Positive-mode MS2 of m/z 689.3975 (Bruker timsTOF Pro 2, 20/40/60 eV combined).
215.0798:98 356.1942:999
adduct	[2M+Na]+
neutral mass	333.2052
formula	C18H27N3O3
precursor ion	C36H54N6NaO6+
groups	amide, pyrimidine
smiles	Cc1nc(C(C)(C)C)[nH]c(=O)c1C(=O)NC1CCCC2OCCC12
